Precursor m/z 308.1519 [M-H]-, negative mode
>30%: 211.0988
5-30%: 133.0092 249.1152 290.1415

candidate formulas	C9H21ClFN9 (-0.2 ppm), C17H19N5O (+0.7 ppm), C9H20F5N5O (+1.2 ppm), C14H28FNOS2 (-1.5 ppm), C14H20FN5O2 (-3.0 ppm); 10 CHNOPSFCl formulas within 5 ppm
formula	C17H19N5O
fragments	290.1415 C17H16N5-, 249.1152 C15H13N4-, 211.0988 C12H11N4-
smiles	CC1=NOC(CNc2nc(-c3cccnc3)nc3c2CCC3)C1
instrument	Orbitrap ID-X
collision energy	NCE 30
